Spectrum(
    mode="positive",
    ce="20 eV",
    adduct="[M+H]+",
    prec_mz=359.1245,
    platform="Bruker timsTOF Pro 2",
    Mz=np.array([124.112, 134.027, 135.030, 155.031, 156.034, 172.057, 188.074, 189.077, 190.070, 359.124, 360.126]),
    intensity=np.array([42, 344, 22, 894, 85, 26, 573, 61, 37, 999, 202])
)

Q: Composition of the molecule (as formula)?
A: C16H20F2N2O3S
Q: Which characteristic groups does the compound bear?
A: amide; sulfonamide; benzene ring; piperidine
Q: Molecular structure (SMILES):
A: C(F)(F)c1ccc(C(=O)NC2CCN(S(=O)(=O)C3CC3)CC2)cc1
